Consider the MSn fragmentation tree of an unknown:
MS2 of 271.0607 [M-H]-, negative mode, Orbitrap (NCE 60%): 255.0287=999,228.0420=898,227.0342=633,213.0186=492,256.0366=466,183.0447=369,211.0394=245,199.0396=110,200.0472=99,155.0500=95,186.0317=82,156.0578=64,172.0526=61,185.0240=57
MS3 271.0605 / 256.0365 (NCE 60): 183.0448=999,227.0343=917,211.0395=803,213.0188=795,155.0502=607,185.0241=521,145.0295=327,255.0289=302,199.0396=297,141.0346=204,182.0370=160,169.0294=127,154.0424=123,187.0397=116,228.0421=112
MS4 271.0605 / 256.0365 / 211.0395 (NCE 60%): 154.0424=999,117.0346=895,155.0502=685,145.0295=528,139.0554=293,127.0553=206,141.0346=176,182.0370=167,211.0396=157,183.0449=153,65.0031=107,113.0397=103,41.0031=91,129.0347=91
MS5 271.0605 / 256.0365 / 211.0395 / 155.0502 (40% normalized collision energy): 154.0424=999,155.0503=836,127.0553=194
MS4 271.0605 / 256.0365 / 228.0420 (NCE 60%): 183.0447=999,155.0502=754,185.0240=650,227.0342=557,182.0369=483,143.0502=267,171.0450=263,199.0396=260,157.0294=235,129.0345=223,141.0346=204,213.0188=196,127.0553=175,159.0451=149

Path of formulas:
C15H11O5-, minus CH3 gives C14H8O5-, minus CHO2 gives C13H7O3-, minus C2O2 gives C11H7O-
C15H11O5-, minus CH3 gives C14H8O5-, minus CO gives C13H8O4-
- Formula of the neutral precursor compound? C15H12O5
- Molecule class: Coumarins and derivatives
- Name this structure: Alternariol monomethyl ether
- Enter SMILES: COc1cc(O)c2c(=O)oc3cc(O)cc(C)c3c2c1
- What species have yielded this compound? Alternaria alternata, Alternaria tenuis, Alternaria porri, Alternaria mali and 1 more
